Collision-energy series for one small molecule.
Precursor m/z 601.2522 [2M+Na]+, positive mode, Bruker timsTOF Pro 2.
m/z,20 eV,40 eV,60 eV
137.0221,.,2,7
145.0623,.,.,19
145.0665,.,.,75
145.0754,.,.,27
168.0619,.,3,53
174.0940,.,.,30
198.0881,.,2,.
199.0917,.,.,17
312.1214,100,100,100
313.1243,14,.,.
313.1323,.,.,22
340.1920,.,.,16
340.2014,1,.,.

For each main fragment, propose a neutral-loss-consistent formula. 312.1214 C16H19NNaO4+, 168.0619 C6H11NNaO3+, 145.0665 C10H9O+. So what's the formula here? C16H19NO4. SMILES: CC(c1cc2ccccc2o1)N(C)C(=O)CCCC(=O)O.
